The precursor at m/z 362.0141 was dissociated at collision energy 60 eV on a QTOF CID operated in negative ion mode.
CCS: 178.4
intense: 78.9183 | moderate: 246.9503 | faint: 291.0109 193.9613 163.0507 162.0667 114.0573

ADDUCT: [M-H]-
FORMULA: C15H14BrN3O3
SMILES: c1c(Br)cccc1-n1cc(C(=O)N2CCCC2C(=O)O)cn1
